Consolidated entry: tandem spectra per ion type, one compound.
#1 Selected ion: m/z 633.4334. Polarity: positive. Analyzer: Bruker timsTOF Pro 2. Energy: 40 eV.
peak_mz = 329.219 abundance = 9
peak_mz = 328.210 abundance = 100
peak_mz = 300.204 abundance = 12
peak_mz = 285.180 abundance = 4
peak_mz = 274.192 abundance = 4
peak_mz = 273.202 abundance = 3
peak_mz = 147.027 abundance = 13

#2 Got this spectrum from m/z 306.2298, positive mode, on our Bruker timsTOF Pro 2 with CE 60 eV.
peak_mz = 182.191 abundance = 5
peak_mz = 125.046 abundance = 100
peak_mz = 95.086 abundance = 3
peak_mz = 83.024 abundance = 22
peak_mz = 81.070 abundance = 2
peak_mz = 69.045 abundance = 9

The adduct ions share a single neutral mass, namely 305.2221 from 633.4334 as [2M+Na]+, 305.2225 from 306.2298 as [M+H]+.
FORMULA	C16H27N5O
FRAGMENTS	from the [2M+Na]+ precursor, 328.210 C16H27N5NaO+, 147.027 C4H4N4NaO+
SMILES	Cn1nncc1NC(=O)N1CCC(CC2CCCCC2)CC1
